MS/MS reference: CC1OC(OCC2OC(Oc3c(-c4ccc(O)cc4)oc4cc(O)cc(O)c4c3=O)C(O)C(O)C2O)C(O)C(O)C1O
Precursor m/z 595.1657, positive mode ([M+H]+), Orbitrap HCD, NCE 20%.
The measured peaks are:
287.0551:100[C15H11O6+] 85.0280:6[C4H5O2+] 129.0542:6[C6H9O3+] 71.0488:3[C4H7O+] 147.0648:3[C6H11O4+]
